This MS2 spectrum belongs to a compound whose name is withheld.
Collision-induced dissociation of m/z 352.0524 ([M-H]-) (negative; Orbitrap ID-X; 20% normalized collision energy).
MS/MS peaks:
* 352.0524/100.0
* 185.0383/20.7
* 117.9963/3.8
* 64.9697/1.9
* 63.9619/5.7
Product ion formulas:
185.0383 C7H9N2O2S-, 63.9619 O2S-
m/z 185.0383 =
C7H9N2O2S-
Identify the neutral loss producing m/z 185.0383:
C8H6ClNO
Molecular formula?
C15H16ClN3O3S
Rings/DBs:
9
Can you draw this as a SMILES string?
Cc1ccc(Cl)cc1NC(=O)c1c2c(nn1C)CCS(=O)(=O)C2
